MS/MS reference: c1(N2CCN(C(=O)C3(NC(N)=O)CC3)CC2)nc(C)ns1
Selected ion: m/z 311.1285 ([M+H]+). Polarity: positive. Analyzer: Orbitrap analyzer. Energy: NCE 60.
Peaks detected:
strong (>30%): 99.0550 56.0492
medium (5-30%): 185.0856 142.0432 127.0322 117.0479 101.0165 85.0757 84.0441 82.0284 74.0056 70.0648 54.0336
weak (<5%): 144.0589 127.0499 112.0867 111.0789 100.0390 69.0444 42.0337
